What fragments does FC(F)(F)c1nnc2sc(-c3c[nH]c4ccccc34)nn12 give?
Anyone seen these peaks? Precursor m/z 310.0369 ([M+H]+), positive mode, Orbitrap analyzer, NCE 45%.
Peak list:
strong (>30%): 142.052
medium (5-30%): 156.055 173.017 174.025 188.028 290.031 [C12H6F2N5S+]
weak (<5%): 129.045 131.060 148.021 160.022 167.048 181.051 182.059 185.017 214.031 277.057 278.065 310.037 [C12H7F3N5S+]
